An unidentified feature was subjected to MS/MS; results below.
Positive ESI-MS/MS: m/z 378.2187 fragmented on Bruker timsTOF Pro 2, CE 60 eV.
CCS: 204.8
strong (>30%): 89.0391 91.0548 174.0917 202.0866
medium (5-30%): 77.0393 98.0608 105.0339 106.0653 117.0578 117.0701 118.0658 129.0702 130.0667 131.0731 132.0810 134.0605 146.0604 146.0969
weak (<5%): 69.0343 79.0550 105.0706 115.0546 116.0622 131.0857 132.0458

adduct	[M+H]+
neutral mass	377.2103
precursor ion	C23H28N3O2+
fragments	202.0866 C12H12NO2+; 174.0917 C11H12NO+; 105.0339 C7H5O+; 91.0548 C7H7+; 89.0391 C7H5+
diagnostic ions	105.0339 = benzoyl; 91.0548 = benzyl/tropylium
formula	C23H27N3O2
rdbe	12
groups	amide; lactam; aniline nitrogen; benzene ring; piperazine
smiles	Cc1ccccc1N1CCN(C(=O)c2ccc(CN3CCCC3=O)cc2)CC1
